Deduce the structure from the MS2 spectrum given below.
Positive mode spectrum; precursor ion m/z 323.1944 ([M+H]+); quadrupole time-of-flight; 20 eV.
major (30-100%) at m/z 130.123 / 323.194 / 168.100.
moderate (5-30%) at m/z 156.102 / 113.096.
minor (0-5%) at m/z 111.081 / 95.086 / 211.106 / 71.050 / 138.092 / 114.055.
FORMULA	C15H25F3N2O2
SMILES	O=C(NCCC1CCCCO1)NC1CCC(C(F)(F)F)CC1
